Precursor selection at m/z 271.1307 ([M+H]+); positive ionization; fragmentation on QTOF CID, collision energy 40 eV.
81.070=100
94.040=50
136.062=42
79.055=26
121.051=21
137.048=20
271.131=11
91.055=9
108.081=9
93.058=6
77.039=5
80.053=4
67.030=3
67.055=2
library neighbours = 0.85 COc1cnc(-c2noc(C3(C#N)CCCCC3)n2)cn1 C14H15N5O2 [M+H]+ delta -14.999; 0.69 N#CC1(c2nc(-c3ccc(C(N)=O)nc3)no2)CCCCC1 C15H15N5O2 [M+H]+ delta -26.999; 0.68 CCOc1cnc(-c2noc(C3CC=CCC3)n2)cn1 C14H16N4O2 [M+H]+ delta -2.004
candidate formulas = C11H23ClO5 (+0.1 ppm), C10H23FN2OS2 (-0.6 ppm), C13H14N6O (+1.9 ppm), C11H19N4O2P (-4.2 ppm), C12H18N2O5 (+6.9 ppm); 24 CHNOPSFCl formulas within 10 ppm
formula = C13H14N6O
smiles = N#CC1(c2nc(-c3nccc(N)n3)no2)CCCCC1
